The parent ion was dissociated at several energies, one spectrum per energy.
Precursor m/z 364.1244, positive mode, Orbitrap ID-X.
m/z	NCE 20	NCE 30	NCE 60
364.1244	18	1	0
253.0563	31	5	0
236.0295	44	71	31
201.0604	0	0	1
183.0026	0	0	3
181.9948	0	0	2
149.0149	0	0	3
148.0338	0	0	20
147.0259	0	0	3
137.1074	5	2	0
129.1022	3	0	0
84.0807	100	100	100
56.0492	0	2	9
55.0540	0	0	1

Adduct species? [M+H]+. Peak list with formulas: 253.0563 C12H14ClN2S+, 236.0295 C12H11ClNS+, 84.0807 C5H10N+. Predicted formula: C18H22ClN3OS. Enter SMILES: Cc1sc(C(C)NC(=O)C2CCCCN2)nc1-c1ccc(Cl)cc1.
